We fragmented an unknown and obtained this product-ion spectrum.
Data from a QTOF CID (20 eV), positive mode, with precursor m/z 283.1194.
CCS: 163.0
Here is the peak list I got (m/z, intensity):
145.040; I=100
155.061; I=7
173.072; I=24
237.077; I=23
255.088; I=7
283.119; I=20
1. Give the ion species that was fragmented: [M+H]+
2. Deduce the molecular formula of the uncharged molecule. C15H14N4O2
3. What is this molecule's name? N-(2-ethoxypyridin-3-yl)-1H-indazole-7-carboxamide
4. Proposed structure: CCOc1ncccc1NC(=O)c1cccc2cn[nH]c12
